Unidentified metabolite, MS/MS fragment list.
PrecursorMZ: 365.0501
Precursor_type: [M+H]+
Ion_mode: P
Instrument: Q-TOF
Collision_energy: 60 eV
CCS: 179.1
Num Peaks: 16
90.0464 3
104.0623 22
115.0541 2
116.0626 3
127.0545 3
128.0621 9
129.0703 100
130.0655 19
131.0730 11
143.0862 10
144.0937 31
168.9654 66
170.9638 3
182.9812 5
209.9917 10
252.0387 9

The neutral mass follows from [M+H]+ as 365.0501 - 1.0073 = 364.0428 Da.
The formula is C16H17BrN2O3 (+1.6 ppm, RDBE 9).
Going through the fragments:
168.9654 C7H6Br+, loss of C9H12N2O3
144.0937 C11H12+, loss of C5H6BrN2O3
143.0862 C11H11+, loss of C5H7BrN2O3
129.0703 C10H9+, loss of C6H9BrN2O3
104.0623 C8H8+, loss of C8H10BrN2O3
Structure: CC1CC(c2ccc(Br)cc2)CN1Cc1nc(C(=O)O)co1 (C16H17BrN2O3).
